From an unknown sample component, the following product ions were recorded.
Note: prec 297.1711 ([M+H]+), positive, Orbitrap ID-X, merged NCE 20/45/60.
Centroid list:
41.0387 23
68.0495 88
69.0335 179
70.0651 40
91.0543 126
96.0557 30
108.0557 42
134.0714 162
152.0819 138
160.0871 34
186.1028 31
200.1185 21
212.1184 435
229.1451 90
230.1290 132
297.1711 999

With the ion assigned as [M+H]+, the free molecule has mass 297.1711 - 1.0073 = 296.1638.
9 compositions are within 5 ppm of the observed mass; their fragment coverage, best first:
C17H20N4O +0.4 ppm, 100%
C9H24N6O3S +2.6 ppm, 66%
C14H21FN4O2 -3.5 ppm, 55%
C12H20F4N4 +4.8 ppm, 45%
C9H22ClFN8 -0.6 ppm, 27%
Taking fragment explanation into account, C17H20N4O ranks highest (+0.4 ppm; RDBE 10).
Consistent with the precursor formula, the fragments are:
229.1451 C13H17N4+, loss of C4H4O
212.1184 C13H14N3+, loss of C4H7NO
134.0714 C7H8N3+, loss of C10H13NO
91.0543 C7H7+, loss of C10H14N4O; benzyl/tropylium
69.0335 C4H5O+, loss of C13H16N4
Substructure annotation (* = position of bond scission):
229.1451 *NC1CCc2nnc(Cc3ccccc3)n2C1
212.1184 *C1CCc2nnc(Cc3ccccc3)n2C1
134.0714 *Cc1nnc2n1CC(*)CC2
91.0543 *Cc1ccccc1
Structure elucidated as n1nc2n(c1Cc1ccccc1)CC(NC(=O)C1CC1)CC2; its formula is C17H20N4O.
